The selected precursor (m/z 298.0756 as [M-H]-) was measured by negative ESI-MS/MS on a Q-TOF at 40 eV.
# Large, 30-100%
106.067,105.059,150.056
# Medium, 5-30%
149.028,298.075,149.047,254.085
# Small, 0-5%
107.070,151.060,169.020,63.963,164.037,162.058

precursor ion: C13H16NO5S-
formula: C13H17NO5S
rdbe: 6
groups: carboxylic acid, methoxy, aniline nitrogen, sulfonamide, benzene ring
smiles: COCC1(S(=O)(=O)Nc2cc(C)cc(C(=O)O)c2)CC1
name: 3-[1-(methoxymethyl)cyclopropanesulfonamido]-5-methylbenzoic acid
